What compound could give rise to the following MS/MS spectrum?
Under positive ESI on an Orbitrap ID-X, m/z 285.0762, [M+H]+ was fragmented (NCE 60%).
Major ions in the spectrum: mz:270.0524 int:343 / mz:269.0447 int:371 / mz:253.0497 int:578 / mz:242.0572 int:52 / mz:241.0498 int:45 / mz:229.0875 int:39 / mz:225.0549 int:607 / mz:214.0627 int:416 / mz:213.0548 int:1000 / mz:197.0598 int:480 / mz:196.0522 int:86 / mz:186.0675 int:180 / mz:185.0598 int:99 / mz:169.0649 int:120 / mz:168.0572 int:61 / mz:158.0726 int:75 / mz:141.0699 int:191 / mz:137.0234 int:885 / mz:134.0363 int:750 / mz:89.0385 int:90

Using [M+H]+, the arithmetic 285.0762 - 1.0073 gives 284.0689 Da for M.
Accurate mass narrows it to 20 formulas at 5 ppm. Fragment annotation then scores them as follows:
C16H12O5 +1.6 ppm, 99%
C14H14F2O2S +2.3 ppm, 91%
C11H13ClN4O3 +4.6 ppm, 91%
Assigned: C16H12O5; ppm error +1.6; rings + double bonds 11.
Key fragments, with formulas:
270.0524 C15H10O5+, loss of a methyl radical (CH3)
269.0447 C15H9O5+, loss of CH4
253.0497 C15H9O4+, loss of methanol (CH4O)
225.0549 C14H9O3+, loss of C2H4O2
134.0363 C8H6O2+, loss of C8H7O3
Best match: 3'-Methoxydaidzein (C16H12O5), SMILES COc1cc(-c2coc3cc(O)ccc3c2=O)ccc1O
Molecule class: Phenylpropanoids and polyketides > Isoflavonoids
